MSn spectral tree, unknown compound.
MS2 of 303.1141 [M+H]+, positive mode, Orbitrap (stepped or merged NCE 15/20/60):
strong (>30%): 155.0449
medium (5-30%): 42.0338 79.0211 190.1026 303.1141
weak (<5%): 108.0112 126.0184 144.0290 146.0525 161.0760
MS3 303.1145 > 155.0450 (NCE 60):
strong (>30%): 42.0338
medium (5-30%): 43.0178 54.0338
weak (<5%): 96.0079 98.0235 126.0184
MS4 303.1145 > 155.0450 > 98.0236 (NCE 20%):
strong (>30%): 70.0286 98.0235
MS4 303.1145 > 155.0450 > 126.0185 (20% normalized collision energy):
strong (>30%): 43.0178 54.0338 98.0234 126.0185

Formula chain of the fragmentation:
C16H16FN2O3+ -(C10H9F)-> C6H7N2O3+ -(C2H3NO)-> C4H4NO2+
C16H16FN2O3+ -(C10H9F)-> C6H7N2O3+ -(CH3N)-> C5H4NO3+
{"formula": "C16H15FN2O3", "smiles": "O=C(O)c1coc(CN2CC=C(c3ccc(F)cc3)CC2)n1"}
